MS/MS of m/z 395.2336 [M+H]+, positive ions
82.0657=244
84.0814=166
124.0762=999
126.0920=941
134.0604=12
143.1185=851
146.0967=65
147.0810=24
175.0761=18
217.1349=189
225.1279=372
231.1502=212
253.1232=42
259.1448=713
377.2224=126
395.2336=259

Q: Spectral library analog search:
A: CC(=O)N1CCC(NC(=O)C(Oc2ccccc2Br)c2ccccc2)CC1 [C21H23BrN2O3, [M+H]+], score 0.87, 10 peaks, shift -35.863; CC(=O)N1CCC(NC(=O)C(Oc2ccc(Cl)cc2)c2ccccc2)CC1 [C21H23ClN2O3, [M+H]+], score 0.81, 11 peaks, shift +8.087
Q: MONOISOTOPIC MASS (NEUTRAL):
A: 394.2256
Q: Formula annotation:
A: C24H30N2O3
Q: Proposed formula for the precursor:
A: C24H31N2O3+
Q: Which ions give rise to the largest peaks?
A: 143.1185 C7H15N2O+; 126.0920 C7H12NO+; 124.0762 C7H10NO+
Q: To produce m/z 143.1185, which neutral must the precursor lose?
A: C17H16O2
Q: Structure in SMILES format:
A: CC(=O)N1CCC(NC(=O)C(Oc2cccc(C(C)C)c2)c2ccccc2)CC1
Q: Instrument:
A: Bruker timsTOF Pro 2
Q: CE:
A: 20 eV
Q: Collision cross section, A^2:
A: 199.3
